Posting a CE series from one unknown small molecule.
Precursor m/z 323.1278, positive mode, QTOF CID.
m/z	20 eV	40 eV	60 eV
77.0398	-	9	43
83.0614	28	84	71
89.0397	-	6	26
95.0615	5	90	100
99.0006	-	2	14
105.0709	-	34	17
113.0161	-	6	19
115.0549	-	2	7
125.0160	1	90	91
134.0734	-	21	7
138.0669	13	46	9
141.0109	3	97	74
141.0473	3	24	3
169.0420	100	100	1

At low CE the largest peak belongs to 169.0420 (C9H10ClO+); by high CE, 95.0615 (C5H7N2+) is largest.
{"adduct": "[M+H]+", "fragments": "169.0420 C9H10ClO+, 141.0473 C8H10Cl+, 141.0109 C7H6ClO+, 138.0669 C6H8N3O+, 125.0160 C7H6Cl+, 113.0161 C6H6Cl+, 105.0709 C8H9+, 99.0006 C5H4Cl+", "formula": "C15H19ClN4O2", "smiles": "C(NC(=O)NCc1cnn(C)c1)c1ccc(Cl)cc1OCC"}
